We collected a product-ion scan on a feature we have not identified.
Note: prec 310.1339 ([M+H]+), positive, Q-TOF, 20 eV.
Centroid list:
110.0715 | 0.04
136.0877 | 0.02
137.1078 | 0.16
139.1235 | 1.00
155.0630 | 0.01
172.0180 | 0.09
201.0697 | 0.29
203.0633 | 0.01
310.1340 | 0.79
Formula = C13H19N5O2S
Smiles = CCc1nn(C)c(CC)c1S(=O)(=O)Nc1nccc(C)n1
Name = 3,5-diethyl-1-methyl-N-(4-methylpyrimidin-2-yl)-1H-pyrazole-4-sulfonamide
